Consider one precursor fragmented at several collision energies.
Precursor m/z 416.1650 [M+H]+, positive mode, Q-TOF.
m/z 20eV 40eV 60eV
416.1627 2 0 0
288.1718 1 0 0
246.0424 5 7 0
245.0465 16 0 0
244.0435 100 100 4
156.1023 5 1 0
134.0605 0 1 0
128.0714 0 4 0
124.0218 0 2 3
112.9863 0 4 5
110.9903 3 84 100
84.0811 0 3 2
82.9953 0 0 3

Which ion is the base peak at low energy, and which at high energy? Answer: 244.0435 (C13H10NO2S+) and 110.9903 (C5H3OS+), respectively.
1. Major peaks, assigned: 244.0435 C13H10NO2S+; 110.9903 C5H3OS+
2. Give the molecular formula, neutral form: C21H25N3O4S
3. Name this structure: ethyl 4-[2-(N-methylthiophene-2-amido)benzamido]piperidine-1-carboxylate
4. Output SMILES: CCOC(=O)N1CCC(NC(=O)c2ccccc2N(C)C(=O)c2cccs2)CC1
